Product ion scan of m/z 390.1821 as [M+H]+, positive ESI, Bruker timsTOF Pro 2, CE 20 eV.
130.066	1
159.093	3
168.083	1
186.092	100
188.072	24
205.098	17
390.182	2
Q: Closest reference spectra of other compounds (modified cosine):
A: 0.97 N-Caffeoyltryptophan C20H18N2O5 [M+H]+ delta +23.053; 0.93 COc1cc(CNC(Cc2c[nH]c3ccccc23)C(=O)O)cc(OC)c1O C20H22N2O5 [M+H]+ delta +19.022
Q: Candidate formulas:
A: C17H29Cl2N5O (-0.2 ppm), C20H24FN3O4 (-0.7 ppm), C23H23N3O3 (+2.3 ppm); 91 CHNOPSFCl formulas within 10 ppm
Q: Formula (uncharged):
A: C23H23N3O3
Q: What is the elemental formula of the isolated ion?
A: C23H24N3O3+
Q: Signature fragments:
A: 159.093 = tryptophan immonium
Q: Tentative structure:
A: O=C(CCCc1c[nH]c2ccccc12)NC(Cc1c[nH]c2ccccc12)C(=O)O
